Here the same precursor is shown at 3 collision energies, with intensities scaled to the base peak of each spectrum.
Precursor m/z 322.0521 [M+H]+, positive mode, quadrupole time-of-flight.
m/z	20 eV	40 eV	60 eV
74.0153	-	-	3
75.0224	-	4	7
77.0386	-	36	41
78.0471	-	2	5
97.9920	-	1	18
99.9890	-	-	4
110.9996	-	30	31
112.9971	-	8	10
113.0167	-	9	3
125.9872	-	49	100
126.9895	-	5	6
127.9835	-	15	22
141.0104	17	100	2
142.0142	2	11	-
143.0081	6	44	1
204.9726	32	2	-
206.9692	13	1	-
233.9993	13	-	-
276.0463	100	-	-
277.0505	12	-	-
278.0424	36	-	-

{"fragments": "276.0463 C11H15ClNO3S+; 233.9993 C8H9ClNO3S+; 204.9726 C7H6ClO3S+; 141.0104 C7H6ClO+; 110.9996 C6H4Cl+; 77.0386 C6H5+", "formula": "C12H16ClNO5S", "smiles": "c1cc(OC)cc(S(=O)(=O)N(CCC)CC(=O)O)c1Cl"}
